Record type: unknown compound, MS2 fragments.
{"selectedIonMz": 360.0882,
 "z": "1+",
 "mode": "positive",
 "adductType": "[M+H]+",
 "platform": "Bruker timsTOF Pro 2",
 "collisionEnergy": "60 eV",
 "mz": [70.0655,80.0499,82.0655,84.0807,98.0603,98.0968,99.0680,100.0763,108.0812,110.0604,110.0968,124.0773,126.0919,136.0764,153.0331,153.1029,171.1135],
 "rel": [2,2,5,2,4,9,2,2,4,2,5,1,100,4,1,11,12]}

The [M+H]+ assignment implies a neutral mass of 360.0882 - 1.0073 = 359.0809 Da.
Mass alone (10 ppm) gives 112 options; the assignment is C15H19Cl2N3O3, error +1.6 ppm, RDBE 7.
Annotated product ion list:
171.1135 C8H15N2O2+, loss of C7H5Cl2NO
153.1029 C8H13N2O+, loss of C7H7Cl2NO2
136.0764 C8H10NO+, loss of C7H10Cl2N2O2
126.0919 C7H12NO+, loss of C8H8Cl2N2O2
110.0968 C7H12N+, loss of C8H8Cl2N2O3
108.0812 C7H10N+, loss of C8H10Cl2N2O3
98.0968 C6H12N+, loss of C9H8Cl2N2O3
98.0603 C5H8NO+, loss of C10H12Cl2N2O2
82.0655 C5H8N+, loss of C10H12Cl2N2O3
Identification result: 1-{1-[(2,5-dichlorophenyl)carbamoyl]ethyl}-3-hydroxypiperidine-3-carboxamide (C15H19Cl2N3O3) with SMILES C1CCN(C(C)C(=O)Nc2cc(Cl)ccc2Cl)CC1(O)C(N)=O.
